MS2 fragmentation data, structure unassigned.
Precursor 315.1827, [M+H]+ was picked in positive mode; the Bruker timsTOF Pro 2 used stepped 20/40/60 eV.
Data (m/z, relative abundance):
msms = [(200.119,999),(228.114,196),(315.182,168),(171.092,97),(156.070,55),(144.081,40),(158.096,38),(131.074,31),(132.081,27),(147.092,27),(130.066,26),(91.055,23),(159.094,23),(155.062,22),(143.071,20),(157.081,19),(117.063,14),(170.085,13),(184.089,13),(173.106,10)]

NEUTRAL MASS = 314.1743
NEUTRAL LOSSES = C4H9NO (morpholine) to 228.114
FORMULA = C17H22N4O2
GROUPS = amide; aniline nitrogen; benzene ring; morpholine; pyrazole
SMILES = Cc1ccc(-n2nc(NCC(=O)N3CCOCC3)cc2C)cc1
NAME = 2-{[5-methyl-1-(4-methylphenyl)-1H-pyrazol-3-yl]amino}-1-(morpholin-4-yl)ethan-1-one
